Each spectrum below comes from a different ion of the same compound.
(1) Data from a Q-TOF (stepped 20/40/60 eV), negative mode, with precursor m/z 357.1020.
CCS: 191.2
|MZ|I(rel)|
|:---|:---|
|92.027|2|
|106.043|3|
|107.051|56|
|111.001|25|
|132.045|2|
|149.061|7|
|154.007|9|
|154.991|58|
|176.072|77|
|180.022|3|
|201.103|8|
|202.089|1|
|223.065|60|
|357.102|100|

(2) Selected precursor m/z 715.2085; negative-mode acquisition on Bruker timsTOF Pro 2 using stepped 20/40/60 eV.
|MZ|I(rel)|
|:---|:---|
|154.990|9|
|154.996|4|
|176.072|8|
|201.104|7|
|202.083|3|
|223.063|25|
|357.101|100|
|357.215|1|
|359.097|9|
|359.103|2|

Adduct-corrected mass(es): 358.1093 from 357.1020 as [M-H]-, 358.1079 from 715.2085 as [2M-H]-.
{"formula": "C19H19ClN2O3", "fragments": "from the [2M-H]- precursor, 357.101 C19H18ClN2O3-; 176.072 C10H10NO2-", "smiles": "c1(C(=O)N2CCN(C(=O)c3ccc(C)cc3O)CC2)ccc(Cl)cc1"}
